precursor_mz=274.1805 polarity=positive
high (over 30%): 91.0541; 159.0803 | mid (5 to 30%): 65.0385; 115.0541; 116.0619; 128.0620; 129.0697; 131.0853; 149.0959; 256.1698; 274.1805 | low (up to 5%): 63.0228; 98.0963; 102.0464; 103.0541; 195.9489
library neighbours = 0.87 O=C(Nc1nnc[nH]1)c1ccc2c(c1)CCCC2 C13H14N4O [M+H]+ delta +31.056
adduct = [M+H]+
candidate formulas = C10H23N7S (-1.2 ppm), C17H23NO2 (+1.3 ppm), C14H24FNO3 (-2.9 ppm), C12H24ClN5 (+4.4 ppm); 5 CHNOPSFCl formulas within 5 ppm
formula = C17H23NO2
precursor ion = C17H24NO2+
fragments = 256.1698 C17H22NO+, 159.0803 C11H11O+, 91.0541 C7H7+
neutral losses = H2O (water) to 256.1698
diagnostic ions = 91.0541 = benzyl/tropylium
smiles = C1CN(C(=O)c2ccc3c(c2)CCCC3)CC(C)(O)C1
instrument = Orbitrap ID-X, MSn scans merged into one pseudo-MS2
collision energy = merged NCE 20/30/40/60
